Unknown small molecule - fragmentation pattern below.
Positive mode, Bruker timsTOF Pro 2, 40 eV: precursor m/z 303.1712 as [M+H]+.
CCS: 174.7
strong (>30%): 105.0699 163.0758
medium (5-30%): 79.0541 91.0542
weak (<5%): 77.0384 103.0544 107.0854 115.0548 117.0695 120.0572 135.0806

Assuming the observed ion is [M+H]+, M is 303.1712 - 1.0073 = 302.1639 Da.
22 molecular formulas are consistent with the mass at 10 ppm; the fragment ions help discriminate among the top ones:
C10H22N8OS +0.6 ppm, 99%
C17H22N2O3 +2.9 ppm, 99%
C11H23N6O2P +6.3 ppm, 99%
Fragment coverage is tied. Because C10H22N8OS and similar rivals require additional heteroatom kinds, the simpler C17H22N2O3 is chosen (+2.9 ppm; RDBE 8).
Given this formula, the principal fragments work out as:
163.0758 C10H11O2+, loss of C7H12N2O
135.0806 C9H11O+, loss of C8H12N2O2
105.0699 C8H9+, loss of C9H14N2O3
103.0544 C8H7+, loss of C9H16N2O3
91.0542 C7H7+, loss of C10H16N2O3
79.0541 C6H7+, loss of C11H16N2O3
Proposed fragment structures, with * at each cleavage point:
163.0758 *C(=O)c1cc(C)c(OC)c(C)c1
135.0806 *c1cc(C)c(OC)c(C)c1
105.0699 *c1cc(C)c(*)c(C)c1
103.0544 *c1cc(C)c(*)c(C)c1
Note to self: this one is COc1c(C)cc(C(=O)N2C3CCC2CC(=O)NC3)cc1C, C17H22N2O3.
